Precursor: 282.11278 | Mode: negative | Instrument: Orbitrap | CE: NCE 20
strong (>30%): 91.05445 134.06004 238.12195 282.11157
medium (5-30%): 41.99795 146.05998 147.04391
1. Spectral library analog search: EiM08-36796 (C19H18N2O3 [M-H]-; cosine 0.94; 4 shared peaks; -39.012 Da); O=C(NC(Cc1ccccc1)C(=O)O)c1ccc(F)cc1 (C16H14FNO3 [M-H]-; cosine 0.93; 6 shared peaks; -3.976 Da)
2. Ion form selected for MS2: [M-H]-
3. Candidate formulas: C9H21N3O5S (-0.5 ppm), C7H15F2N7O3 (-1.4 ppm), C12H26ClNS2 (+1.9 ppm), C17H17NO3 (-2.8 ppm); 13 CHNOPSFCl formulas within 5 ppm
4. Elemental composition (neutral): C17H17NO3
5. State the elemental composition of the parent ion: C17H16NO3-
6. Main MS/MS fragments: 238.12195 C16H16NO-; 147.04391 C9H7O2-; 146.05998 C9H8NO-; 134.06004 C8H8NO-; 91.05445 C7H7-; 41.99795 CNO-
7. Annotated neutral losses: CO2 (carbon dioxide) to 238.12195
8. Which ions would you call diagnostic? 41.99795 = cyanate
9. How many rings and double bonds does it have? 10
10. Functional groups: carboxylic acid, amide, benzene ring
11. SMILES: Cc1ccc(C(=O)NC(Cc2ccccc2)C(=O)O)cc1
12. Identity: p-toluic-acid L-phenylalanine
